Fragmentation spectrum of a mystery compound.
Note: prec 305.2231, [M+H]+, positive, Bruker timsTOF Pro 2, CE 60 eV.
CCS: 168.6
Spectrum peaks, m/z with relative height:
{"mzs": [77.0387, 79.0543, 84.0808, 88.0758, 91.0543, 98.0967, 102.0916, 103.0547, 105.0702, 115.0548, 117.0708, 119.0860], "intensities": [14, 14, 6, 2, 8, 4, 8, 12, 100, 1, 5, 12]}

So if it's [M+H]+, the molecule itself is 305.2231 - 1.0073 = 304.2158 Da.
Candidate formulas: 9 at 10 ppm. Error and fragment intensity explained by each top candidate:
C11H28N8S +0.2 ppm, 13%
C15H29FN2O3 -1.3 ppm, 11%
C18H28N2O2 +2.5 ppm, 98%
C11H25FN8O +7.5 ppm, 18%
C13H26F2N6 -9.5 ppm, 13%
Fragment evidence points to C18H28N2O2; deviation +2.5 ppm, 6 rings plus double bonds.
Identify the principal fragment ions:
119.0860 C9H11+, loss of C9H18N2O2
105.0702 C8H9+, loss of C10H20N2O2
103.0547 C8H7+, loss of C10H22N2O2
79.0543 C6H7+, loss of C12H22N2O2
77.0387 C6H5+, loss of C12H24N2O2; phenyl
Structural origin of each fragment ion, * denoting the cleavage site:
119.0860 *CCc1ccc(C)cc1
105.0702 *Cc1ccc(C)cc1
103.0547 *Cc1ccc(C)cc1
79.0543 *c1ccc(*)cc1
Solution: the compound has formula C18H28N2O2 and SMILES Cc1ccc(CCC(=O)N2CC(C)N(CCO)C(C)C2)cc1.
